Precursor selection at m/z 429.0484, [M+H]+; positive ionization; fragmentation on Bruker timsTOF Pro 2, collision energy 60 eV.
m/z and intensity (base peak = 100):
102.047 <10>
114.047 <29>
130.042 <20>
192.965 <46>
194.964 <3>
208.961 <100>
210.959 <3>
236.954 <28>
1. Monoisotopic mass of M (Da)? 428.0405
2. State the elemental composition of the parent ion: C17H22BrN2O4S+
3. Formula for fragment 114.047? C9H6+
4. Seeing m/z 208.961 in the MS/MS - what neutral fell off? C8H16N2O3S
5. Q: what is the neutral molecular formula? C17H21BrN2O4S
6. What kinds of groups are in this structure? amide, sulfonamide, benzene ring, piperidine, aryl bromide
7. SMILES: CCS(=O)(=O)N1CCC(NC(=O)C2=Cc3cc(Br)ccc3OC2)CC1
